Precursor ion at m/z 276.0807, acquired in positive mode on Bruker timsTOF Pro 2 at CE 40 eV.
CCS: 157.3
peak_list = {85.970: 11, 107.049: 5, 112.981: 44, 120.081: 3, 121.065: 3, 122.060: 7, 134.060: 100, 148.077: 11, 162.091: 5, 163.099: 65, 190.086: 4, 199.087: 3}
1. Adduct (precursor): [M+H]+
2. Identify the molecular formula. C13H13N3O2S
3. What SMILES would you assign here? Cc1ccc2c(c1)OC(C)CN2C(=O)c1cnsn1
4. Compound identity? 2,7-dimethyl-4-(1,2,5-thiadiazole-3-carbonyl)-3,4-dihydro-2H-1,4-benzoxazine
